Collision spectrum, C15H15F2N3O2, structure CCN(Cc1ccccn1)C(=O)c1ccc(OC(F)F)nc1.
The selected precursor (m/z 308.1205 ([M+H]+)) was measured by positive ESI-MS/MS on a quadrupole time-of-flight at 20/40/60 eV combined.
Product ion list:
- >30%: 122.0241, 172.0208, 308.1209
- 5-30%: 94.0294
- <5%: 135.0919
